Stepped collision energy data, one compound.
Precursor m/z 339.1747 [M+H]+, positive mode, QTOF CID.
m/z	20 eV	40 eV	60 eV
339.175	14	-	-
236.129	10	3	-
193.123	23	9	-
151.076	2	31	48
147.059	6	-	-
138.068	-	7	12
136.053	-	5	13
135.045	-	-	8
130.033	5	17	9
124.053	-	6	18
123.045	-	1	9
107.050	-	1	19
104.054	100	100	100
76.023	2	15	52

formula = C17H26N2O3S
smiles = COc1ccc(C(C)(C)CNC(=O)N2CCSCC2)cc1OC
name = N-[2-(3,4-dimethoxyphenyl)-2-methylpropyl]thiomorpholine-4-carboxamide
